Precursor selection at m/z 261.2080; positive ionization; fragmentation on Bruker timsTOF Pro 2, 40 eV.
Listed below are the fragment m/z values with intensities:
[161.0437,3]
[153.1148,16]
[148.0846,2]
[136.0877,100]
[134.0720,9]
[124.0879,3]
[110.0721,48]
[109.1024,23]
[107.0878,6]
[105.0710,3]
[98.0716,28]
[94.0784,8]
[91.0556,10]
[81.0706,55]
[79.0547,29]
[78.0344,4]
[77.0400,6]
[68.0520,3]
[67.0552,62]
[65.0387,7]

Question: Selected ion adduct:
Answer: [M+H]+
Question: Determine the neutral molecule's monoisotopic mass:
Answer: 260.2001
Question: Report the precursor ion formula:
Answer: C15H25N4+
Question: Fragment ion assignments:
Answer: 153.1148 C7H13N4+; 136.0877 C7H10N3+; 110.0721 C5H8N3+; 109.1024 C8H13+; 98.0716 C4H8N3+; 81.0706 C6H9+; 79.0547 C6H7+; 67.0552 C5H7+
Question: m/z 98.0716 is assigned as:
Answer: C4H8N3+
Question: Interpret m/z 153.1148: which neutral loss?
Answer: C8H12
Question: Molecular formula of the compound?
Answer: C15H24N4
Question: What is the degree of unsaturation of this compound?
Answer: 6
Question: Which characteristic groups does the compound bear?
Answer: secondary amine
Question: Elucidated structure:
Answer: Cc1nnc2n1CC(NC(C)C1CC1C1CC1)CC2
